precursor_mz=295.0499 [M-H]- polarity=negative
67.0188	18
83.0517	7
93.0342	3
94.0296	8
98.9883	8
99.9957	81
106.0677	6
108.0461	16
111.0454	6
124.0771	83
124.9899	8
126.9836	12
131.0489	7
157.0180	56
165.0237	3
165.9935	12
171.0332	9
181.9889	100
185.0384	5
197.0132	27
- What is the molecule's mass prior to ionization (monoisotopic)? 296.0564
- Possible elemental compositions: C13H13ClN2O4 (+2.7 ppm), C11H15ClF2N2OS (+3.4 ppm), C10H10FN6O2P (-5.1 ppm), C14H14ClFN2S (+7.3 ppm); 59 CHNOPSFCl formulas within 10 ppm
- Molecular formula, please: C13H13ClN2O4
- Can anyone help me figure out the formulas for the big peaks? 171.0332 C7H8ClN2O-; 157.0180 C6H6ClN2O-; 126.9836 C5H2ClNO-; 124.0771 C7H10NO-; 108.0461 C6H6NO-; 99.9957 C4H3ClN-; 94.0296 C5H4NO-; 67.0188 C4H3O-
- Top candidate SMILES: Cc1oc(CN(C)C(=O)c2cc(Cl)c[nH]2)cc1C(=O)O
- Which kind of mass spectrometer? Bruker timsTOF Pro 2
- Collision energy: 40 eV
